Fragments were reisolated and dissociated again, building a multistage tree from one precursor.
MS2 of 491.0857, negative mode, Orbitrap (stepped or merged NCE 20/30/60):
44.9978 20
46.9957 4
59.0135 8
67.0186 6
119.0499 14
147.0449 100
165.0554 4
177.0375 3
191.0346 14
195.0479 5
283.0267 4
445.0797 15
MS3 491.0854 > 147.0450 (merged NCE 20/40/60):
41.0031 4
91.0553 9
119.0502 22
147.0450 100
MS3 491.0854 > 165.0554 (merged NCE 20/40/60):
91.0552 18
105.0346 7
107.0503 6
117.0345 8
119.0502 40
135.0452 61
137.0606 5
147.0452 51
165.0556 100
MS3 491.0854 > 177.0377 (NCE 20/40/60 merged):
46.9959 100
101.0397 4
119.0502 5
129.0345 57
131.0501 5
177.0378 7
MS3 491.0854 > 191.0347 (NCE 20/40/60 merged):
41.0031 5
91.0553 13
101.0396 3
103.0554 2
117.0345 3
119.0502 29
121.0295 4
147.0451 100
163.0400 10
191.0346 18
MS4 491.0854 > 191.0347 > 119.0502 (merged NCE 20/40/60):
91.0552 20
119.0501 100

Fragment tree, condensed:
C19H23O13S- -(C10H16O11S)-> C9H7O2-
C19H23O13S- -(C10H14O10S)-> C9H9O3-
C19H23O13S- -(C9H14O12)-> C10H9OS-
C19H23O13S- -(C9H16O9S)-> C10H7O4- -(C2O3)-> C8H7O-
ADDUCT	[M+HCOO]-
FORMULA	C18H22O11S
CLASS	Organic oxygen compounds > Organooxygen compounds > Carbohydrates and carbohydrate conjugates
NAME	Paederoside
SMILES	CSC(=O)OCC1=CC2OC(=O)C3=COC(OC4OC(CO)C(O)C(O)C4O)C1C32
